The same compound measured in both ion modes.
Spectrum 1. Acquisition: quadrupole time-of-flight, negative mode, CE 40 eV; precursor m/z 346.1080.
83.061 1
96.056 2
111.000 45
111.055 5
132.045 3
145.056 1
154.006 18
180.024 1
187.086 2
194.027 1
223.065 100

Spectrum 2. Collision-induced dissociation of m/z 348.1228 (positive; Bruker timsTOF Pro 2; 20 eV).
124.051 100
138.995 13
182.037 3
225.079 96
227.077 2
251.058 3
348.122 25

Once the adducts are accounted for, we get 347.1153 from 346.1080 as [M-H]-; 347.1155 from 348.1228 as [M+H]+.
Assigned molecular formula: C16H18ClN5O2
Key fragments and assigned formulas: from the [M-H]- precursor, 223.065 C11H12ClN2O-; 154.006 C7H5ClNO-; 111.055 C5H7N2O-; 111.000 C6H4Cl-
Elucidated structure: Cn1nccc1NC(=O)N1CCN(C(=O)c2cccc(Cl)c2)CC1
